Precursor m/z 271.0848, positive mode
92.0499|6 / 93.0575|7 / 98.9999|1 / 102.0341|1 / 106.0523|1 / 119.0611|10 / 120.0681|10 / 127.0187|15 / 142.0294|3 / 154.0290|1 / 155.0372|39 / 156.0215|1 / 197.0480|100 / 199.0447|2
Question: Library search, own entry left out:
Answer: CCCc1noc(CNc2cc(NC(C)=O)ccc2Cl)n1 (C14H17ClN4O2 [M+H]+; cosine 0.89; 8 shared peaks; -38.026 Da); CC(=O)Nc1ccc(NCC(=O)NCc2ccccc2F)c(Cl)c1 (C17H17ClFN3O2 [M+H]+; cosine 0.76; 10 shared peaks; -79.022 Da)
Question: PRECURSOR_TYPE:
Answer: [M+H]+
Question: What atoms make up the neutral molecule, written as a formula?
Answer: C12H15ClN2O3
Question: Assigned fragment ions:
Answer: 197.0480 C9H10ClN2O+, 155.0372 C7H8ClN2+, 119.0611 C7H7N2+
Question: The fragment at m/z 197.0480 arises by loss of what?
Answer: C3H6O2
Question: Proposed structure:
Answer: CCOC(=O)CNc1cc(NC(C)=O)ccc1Cl
Question: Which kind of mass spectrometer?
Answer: Bruker timsTOF Pro 2
Question: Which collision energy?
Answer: stepped 20/40/60 eV
Question: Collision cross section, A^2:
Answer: 220.3
